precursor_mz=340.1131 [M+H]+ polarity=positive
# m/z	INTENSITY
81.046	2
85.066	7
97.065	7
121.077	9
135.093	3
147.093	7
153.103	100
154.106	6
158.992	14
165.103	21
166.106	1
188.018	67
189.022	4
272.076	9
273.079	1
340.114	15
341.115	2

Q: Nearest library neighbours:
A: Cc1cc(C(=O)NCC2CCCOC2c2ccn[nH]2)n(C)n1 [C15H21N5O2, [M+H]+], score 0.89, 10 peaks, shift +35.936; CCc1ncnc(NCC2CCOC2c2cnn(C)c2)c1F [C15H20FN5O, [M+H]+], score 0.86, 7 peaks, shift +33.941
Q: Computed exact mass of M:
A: 339.1053
Q: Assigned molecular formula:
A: C15H18FN3O3S
Q: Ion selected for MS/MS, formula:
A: C15H19FN3O3S+
Q: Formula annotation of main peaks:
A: 272.076 C12H15FNO3S+; 188.018 C7H7FNO2S+; 158.992 C6H4FO2S+; 97.065 C6H9O+; 85.066 C5H9O+
Q: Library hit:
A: 2-fluoro-N-{[(2R,3S)-2-(1H-pyrazol-4-yl)oxan-3-yl]methyl}benzene-1-sulfonamide
Q: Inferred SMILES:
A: O=S(=O)(NCC1CCCOC1c1cn[nH]c1)c1ccccc1F
Q: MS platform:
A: Bruker timsTOF Pro 2
Q: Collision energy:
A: 20 eV
Q: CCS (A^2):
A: 177.2
